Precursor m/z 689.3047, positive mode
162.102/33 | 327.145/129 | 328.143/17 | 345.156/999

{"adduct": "[2M+H]+", "formula": "C17H20N4O4", "precursor_ion": "C34H41N8O8+", "fragments": "345.156 C17H21N4O4+, 327.145 C17H19N4O3+, 162.102 C9H12N3+", "smiles": "Cn1cnnc1C1CC(O)C(CNC(=O)c2cccc3c2OCO3)C1", "name": "N-{[(1R,2R,4S)-2-hydroxy-4-(4-methyl-4H-1,2,4-triazol-3-yl)cyclopentyl]methyl}-1,3-dioxaindane-4-carboxamide", "instrument": "Bruker timsTOF Pro 2", "collision_energy": "40 eV", "ccs": "242.3"}
